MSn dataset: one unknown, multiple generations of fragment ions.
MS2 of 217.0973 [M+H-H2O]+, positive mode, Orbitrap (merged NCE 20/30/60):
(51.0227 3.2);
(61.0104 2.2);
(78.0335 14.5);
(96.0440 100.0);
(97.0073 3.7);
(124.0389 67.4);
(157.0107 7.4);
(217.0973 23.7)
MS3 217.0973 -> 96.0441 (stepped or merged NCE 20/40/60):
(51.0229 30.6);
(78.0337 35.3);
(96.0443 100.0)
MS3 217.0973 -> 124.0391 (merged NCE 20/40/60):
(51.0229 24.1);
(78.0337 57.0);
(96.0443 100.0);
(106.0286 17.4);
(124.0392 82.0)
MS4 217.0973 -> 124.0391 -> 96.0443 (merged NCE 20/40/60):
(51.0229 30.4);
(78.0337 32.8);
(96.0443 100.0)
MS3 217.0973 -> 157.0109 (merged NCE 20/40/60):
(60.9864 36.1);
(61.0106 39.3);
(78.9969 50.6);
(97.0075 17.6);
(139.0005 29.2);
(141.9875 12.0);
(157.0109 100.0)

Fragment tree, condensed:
C12H13N2O2+ -(C7H7NO)-> C5H6NO+
C12H13N2O2+ -(C6H7N)-> C6H6NO2+ -(CO)-> C5H6NO+
Question: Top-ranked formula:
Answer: C12H14N2O3
Question: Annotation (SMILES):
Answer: O=C(O)C1CCCN(C(=O)c2ccccn2)C1
